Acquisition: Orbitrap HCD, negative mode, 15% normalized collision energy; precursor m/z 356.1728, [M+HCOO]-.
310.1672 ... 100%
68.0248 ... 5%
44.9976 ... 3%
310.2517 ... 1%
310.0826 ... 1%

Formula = C17H21N5O
Fragments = 310.1672 C17H20N5O-; 68.0248 C2H2N3-
Groups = amide; benzene ring; indole
Smiles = CC(C)C(Cn1ccnn1)NC(=O)Cn1ccc2ccccc21
